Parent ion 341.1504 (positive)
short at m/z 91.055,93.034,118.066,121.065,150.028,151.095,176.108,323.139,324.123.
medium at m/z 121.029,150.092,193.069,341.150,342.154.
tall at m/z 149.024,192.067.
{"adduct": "[M+H]+", "candidate_formulas": "C19H20N2O4 (+2.4 ppm), C19H20F4O (-5.6 ppm), C14H26FO6P (-5.8 ppm), C16H21F5O2 (-9.0 ppm); 62 CHNOPSFCl formulas within 10 ppm", "formula": "C19H20N2O4", "fragments": "192.067 C10H10NO3+, 150.092 C9H12NO+, 149.024 C8H5O3+", "smiles": "COc1ccccc1C1CNCCN1C(=O)c1ccc(C(=O)O)cc1", "name": "4-[2-(2-methoxyphenyl)piperazine-1-carbonyl]benzoic acid", "instrument": "Bruker timsTOF Pro 2", "collision_energy": "stepped 20/40/60 eV", "ccs": "186.1"}
